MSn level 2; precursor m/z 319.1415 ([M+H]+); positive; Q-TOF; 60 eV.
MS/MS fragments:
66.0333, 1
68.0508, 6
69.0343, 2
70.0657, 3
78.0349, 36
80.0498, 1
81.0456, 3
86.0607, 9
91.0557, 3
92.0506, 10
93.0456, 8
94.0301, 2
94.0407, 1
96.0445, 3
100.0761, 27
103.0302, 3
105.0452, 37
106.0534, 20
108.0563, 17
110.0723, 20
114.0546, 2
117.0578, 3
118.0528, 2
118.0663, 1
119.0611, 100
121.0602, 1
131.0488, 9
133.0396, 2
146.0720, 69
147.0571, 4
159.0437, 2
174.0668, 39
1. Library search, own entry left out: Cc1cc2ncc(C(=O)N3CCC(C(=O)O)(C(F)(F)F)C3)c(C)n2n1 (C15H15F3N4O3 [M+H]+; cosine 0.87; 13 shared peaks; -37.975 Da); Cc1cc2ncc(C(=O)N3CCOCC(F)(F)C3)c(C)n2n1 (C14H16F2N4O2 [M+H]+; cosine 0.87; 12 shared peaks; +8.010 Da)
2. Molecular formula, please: C15H18N4O4
3. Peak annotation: 174.0668 C9H8N3O+; 146.0720 C8H8N3+; 100.0761 C5H10NO+; 86.0607 C4H8NO+; 78.0349 C5H4N+; 68.0508 C4H6N+
4. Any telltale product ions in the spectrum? 70.0657 = pyrrolinium (proline/pyrrolidine immonium)
5. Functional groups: carboxylic acid; amide; methoxy; pyrrolidine; pyrazole; pyrimidine
6. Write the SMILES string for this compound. COC1(C(=O)O)CCN(C(=O)c2cnc3cc(C)nn3c2C)C1
7. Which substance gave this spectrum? 1-{2,7-dimethylpyrazolo[1,5-a]pyrimidine-6-carbonyl}-3-methoxypyrrolidine-3-carboxylic acid
